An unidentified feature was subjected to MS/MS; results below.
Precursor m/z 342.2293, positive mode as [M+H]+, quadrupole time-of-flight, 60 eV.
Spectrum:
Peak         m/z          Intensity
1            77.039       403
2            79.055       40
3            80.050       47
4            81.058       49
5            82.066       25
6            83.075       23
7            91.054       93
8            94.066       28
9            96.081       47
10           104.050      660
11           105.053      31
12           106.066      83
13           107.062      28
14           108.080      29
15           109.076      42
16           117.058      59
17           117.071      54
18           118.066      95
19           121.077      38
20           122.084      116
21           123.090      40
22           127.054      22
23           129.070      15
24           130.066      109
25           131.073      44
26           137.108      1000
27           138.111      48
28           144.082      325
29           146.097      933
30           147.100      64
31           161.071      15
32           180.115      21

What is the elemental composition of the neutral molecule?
C19H27N5O
Canonical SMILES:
Cc1nn(C)c(C)c1CCNC(=O)NC1CCN(c2ccccc2)C1
